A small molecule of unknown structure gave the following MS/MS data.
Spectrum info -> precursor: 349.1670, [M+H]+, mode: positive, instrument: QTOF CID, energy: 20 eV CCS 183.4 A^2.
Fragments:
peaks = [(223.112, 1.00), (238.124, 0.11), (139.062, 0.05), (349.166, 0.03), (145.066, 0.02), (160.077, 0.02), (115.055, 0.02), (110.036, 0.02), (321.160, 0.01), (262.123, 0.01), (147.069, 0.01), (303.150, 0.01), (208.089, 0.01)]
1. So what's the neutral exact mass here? 348.1586
2. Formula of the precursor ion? C20H21N4O2+
3. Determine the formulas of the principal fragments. 238.124 C16H16NO+, 223.112 C16H15O+, 139.062 C5H7N4O+
4. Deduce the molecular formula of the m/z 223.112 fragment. C16H15O+
5. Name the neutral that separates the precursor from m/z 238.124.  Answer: C4H5N3O
6. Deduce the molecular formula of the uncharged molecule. C20H20N4O2
7. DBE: 13
8. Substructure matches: amide, methoxy, benzene ring
9. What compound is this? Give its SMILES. COc1ccc2c(c1)CN(C(=O)c1n[nH]nc1C)C(c1ccccc1)C2
10. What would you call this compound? 7-methoxy-2-(5-methyl-2H-1,2,3-triazole-4-carbonyl)-3-phenyl-1,2,3,4-tetrahydroisoquinoline
